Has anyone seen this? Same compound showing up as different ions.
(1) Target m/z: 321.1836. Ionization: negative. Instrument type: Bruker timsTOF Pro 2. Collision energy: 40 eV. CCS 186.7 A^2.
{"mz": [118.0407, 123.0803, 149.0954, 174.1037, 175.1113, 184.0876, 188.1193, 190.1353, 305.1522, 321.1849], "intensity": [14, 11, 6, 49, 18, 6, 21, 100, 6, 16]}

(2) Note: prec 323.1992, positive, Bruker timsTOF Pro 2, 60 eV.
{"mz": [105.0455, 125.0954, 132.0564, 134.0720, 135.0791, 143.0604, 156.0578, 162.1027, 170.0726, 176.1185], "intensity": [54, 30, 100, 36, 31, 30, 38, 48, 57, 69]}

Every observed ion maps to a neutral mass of 322.1909 from 321.1836 as [M-H]-; 322.1919 from 323.1992 as [M+H]+.
formula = C18H22N6
fragments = from the [M-H]- precursor, 190.1353 C11H16N3-, 188.1193 C11H14N3-, 175.1113 C10H13N3-, 174.1037 C10H12N3-, 118.0407 C6H4N3-
smiles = CC(C)c1n[nH]c(C2CN(c3ccc(C#N)nc3)CC2C2CC2)n1
